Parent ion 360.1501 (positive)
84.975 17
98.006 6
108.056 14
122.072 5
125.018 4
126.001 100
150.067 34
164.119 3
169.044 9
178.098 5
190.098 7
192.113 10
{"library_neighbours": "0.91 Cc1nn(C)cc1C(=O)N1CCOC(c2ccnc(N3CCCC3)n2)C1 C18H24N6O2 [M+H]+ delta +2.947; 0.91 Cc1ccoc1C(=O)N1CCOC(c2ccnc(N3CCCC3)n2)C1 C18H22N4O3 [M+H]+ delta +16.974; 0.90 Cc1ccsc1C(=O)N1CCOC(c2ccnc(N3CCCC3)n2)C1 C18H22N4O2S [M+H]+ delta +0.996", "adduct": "[M+H]+", "neutral_mass": "359.1416", "formula": "C17H21N5O2S", "fragments": "192.113 C10H14N3O+, 190.098 C10H12N3O+, 178.098 C9H12N3O+, 169.044 C7H9N2OS+, 150.067 C7H8N3O+, 126.001 C5H4NOS+, 108.056 C5H6N3+, 98.006 C4H4NS+", "smiles": "Cc1nscc1C(=O)N1CCOC(c2ccnc(N3CCCC3)n2)C1", "instrument": "Bruker timsTOF Pro 2", "collision_energy": "60 eV", "ccs": "185.8"}
